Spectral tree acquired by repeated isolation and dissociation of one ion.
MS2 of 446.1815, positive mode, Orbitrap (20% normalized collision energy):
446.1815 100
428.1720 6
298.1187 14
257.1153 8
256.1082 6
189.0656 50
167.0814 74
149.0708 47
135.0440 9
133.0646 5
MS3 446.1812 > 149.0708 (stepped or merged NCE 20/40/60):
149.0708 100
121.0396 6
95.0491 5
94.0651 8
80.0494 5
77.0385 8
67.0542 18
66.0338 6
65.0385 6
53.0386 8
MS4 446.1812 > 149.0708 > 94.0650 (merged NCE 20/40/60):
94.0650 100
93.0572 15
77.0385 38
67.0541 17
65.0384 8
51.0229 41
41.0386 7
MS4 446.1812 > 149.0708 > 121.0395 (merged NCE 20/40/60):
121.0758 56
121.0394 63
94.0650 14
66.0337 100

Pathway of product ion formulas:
C24H24N5O4+ -(C16H15N3O3)-> C8H9N2O+ -(C2HNO)-> C6H8N+
C24H24N5O4+ -(C16H15N3O3)-> C8H9N2O+ -(C2H4)-> C6H5N2O+
Adduct	[M+H]+
Formula	C24H23N5O4
Smiles	COc1ccc(-c2nnc(COc3ccc(NC(=O)c4n[nH]c5c4CCCC5)cc3)o2)cc1
